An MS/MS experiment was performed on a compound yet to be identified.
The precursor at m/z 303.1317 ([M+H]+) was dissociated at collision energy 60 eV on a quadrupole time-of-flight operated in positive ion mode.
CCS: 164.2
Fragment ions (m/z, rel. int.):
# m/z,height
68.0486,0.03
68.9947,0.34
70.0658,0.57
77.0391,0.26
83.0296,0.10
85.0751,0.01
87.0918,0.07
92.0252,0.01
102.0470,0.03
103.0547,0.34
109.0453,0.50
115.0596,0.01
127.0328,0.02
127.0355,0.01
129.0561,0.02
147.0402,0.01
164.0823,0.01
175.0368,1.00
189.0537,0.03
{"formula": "C14H17F3N2O2", "smiles": "C(CC(=O)N1CCC(N)C1)c1ccc(OC(F)(F)F)cc1"}
